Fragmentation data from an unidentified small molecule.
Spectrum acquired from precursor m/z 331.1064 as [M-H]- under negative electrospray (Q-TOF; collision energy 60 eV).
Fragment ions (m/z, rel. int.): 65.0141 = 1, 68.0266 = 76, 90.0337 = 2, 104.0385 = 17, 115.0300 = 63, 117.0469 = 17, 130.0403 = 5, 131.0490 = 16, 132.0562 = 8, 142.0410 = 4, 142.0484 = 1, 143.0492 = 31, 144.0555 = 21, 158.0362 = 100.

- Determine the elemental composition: C16H12N8O
- Proposed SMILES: O=C(Nc1cccc(-n2cnnn2)c1)c1ccc(-n2cncn2)cc1
